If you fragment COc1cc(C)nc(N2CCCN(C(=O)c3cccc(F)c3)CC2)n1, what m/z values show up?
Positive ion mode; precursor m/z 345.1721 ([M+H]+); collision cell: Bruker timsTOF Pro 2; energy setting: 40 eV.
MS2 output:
95.030[15] C6H4F+
123.025[100] C7H4FO+
152.083[6]
166.067[2] C9H9FNO+
166.098[9]
178.099[3]
180.082[11] C10H11FNO+
180.114[7]
192.114[2] C10H14N3O+
221.140[3]
345.172[11] C18H22FN4O2+
Ion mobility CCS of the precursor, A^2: 173.1
